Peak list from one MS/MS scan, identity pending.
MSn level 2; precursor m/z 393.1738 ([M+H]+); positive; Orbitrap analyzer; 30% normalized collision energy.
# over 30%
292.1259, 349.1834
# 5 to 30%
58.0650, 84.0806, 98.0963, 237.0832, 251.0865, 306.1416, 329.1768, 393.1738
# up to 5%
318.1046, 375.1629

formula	C19H22F2N4O3
smiles	CC1CN(c2c(F)c(N)c3c(=O)c(C(=O)O)cn(C4CC4)c3c2F)CC(C)N1
name	sparfloxacin
